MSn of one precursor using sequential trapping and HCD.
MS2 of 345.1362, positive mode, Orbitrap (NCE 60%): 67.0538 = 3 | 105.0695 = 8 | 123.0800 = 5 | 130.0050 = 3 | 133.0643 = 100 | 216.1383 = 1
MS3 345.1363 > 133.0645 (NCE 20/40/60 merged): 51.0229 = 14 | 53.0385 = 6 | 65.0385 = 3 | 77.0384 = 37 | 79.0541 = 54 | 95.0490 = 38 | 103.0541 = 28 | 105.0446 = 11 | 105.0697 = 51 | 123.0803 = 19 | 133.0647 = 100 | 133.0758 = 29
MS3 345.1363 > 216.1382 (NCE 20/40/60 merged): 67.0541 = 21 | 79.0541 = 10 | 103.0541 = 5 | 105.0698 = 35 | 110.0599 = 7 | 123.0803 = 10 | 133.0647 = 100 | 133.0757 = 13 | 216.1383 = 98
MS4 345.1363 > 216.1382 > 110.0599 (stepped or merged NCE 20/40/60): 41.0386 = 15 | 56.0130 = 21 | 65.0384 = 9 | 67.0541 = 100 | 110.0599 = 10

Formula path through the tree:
C19H22ClN2O2+ -(C10H13ClN2O)-> C9H9O+
C19H22ClN2O2+ -(C5H4ClNO)-> C14H18NO+ -(C8H10)-> C6H8NO+
Question: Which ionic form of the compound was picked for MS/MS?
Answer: [M+H]+
Question: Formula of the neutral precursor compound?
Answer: C19H21ClN2O2
Question: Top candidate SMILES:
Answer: c1cnc(OC2CCN(C(=O)c3ccc(C)c(C)c3)CC2)c(Cl)c1
